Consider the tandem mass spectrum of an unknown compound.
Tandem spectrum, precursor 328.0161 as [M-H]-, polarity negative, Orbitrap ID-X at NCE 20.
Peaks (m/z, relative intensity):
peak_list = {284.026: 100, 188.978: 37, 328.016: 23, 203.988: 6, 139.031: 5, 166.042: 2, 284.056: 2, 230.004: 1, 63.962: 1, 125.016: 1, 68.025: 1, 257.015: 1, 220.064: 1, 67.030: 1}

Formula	C12H12ClN3O4S
Smiles	Cc1cc(Cl)ccc1S(=O)(=O)Nc1cnn(CC(=O)O)c1
